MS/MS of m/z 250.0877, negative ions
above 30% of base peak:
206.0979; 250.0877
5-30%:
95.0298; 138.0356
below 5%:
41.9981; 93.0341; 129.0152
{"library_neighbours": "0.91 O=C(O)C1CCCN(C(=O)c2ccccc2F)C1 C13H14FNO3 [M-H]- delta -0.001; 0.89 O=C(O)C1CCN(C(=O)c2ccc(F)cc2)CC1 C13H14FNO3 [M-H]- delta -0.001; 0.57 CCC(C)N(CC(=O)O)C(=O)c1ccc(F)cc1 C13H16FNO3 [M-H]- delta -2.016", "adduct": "[M-H]-", "formula": "C13H14FNO3", "precursor_ion": "C13H13FNO3-", "fragments": "206.0979 C12H13FNO-; 138.0356 C7H5FNO-; 95.0298 C6H4F-", "smiles": "O=C(O)C1CCCN(C(=O)c2ccc(F)cc2)C1", "instrument": "Orbitrap ID-X", "collision_energy": "NCE 20/30/60 merged"}
